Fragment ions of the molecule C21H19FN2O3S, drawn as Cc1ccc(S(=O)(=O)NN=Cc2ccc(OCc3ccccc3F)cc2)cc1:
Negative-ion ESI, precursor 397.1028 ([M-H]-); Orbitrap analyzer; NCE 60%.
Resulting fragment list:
155.0164 1.00; 91.0547 0.41 <C7H7->; 63.9619 0.90 <O2S->
